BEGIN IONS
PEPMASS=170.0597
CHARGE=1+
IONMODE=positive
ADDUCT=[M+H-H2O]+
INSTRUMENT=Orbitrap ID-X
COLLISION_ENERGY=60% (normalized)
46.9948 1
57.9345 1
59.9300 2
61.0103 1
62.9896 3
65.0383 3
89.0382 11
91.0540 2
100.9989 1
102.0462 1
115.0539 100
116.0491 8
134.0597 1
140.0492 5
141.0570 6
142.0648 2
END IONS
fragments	141.0570 C10H7N+, 140.0492 C10H6N+
formula	C11H9NO2
rdbe	8
groups	carboxylic acid; benzene ring; pyridine
smiles	Cc1ccc2cccc(C(=O)O)c2n1
